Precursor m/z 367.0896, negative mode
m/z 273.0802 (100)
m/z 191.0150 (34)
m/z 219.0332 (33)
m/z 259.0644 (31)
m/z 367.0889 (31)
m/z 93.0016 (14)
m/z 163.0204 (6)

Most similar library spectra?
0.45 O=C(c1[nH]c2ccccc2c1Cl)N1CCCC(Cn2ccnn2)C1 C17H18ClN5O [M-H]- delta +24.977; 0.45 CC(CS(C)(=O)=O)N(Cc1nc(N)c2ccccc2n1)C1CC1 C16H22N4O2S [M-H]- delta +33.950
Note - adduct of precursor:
[M-H]-
How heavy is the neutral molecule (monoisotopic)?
368.0961
Which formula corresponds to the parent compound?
C17H21ClN2O3S
Substructures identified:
amide, sulfone, benzene ring, indole, piperidine, aryl chloride
SMILES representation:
C1CN(C(=O)c2c(C)[nH]c3ccc(Cl)cc23)CCC1S(=O)(=O)CC
Name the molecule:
5-chloro-3-[4-(ethanesulfonyl)piperidine-1-carbonyl]-2-methyl-1H-indole
Instrument:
Bruker timsTOF Pro 2
Collision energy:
40 eV
CCS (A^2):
185.0
